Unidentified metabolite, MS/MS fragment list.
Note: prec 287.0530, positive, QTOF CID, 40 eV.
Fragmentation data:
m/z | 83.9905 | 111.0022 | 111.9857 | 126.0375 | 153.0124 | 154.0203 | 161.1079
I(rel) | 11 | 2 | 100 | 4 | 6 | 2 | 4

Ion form [M+H]+; neutral M computed as 287.0530 - 1.0073 = 286.0457.
At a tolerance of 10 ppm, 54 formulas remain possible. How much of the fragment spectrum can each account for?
C8H15FN2O4S2 0.0 ppm, 100%
C11H14N2O3S2 +4.0 ppm, 100%
C9H11FN6S2 -4.7 ppm, 100%
Fragments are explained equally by C11H14N2O3S2 and C9H11FN6S2; identified formula C11H14N2O3S2 (+4.0 ppm, RDBE 6).
My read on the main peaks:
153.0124 C6H5N2OS+, loss of C5H10O2S
126.0375 C6H8NS+, loss of C5H7NO3S
111.9857 C4H2NOS+, loss of C7H13NO2S
83.9905 C3H2NS+, loss of C8H13NO3S
Portions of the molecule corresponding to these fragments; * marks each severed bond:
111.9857 *C(=O)c1cscn1
83.9905 *c1cscn1
We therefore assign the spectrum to C=CCN(C(=O)c1cscn1)C1CCS(=O)(=O)C1, a compound of formula C11H14N2O3S2.
